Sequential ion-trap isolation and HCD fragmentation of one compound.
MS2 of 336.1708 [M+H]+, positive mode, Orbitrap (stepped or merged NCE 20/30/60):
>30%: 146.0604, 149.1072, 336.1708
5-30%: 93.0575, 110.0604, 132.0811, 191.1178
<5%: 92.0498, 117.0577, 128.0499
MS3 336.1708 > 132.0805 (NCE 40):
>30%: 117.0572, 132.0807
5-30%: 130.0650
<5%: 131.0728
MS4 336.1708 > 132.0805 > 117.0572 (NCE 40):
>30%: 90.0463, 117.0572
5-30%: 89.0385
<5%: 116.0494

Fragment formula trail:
C20H22N3O2+ -(C11H12N2O2)-> C9H10N+ -(CH3)-> C8H7N+
FORMULA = C20H21N3O2
SMILES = O=C1CC(CC(=O)N(Cc2ccccn2)C2CC2)c2ccccc2N1
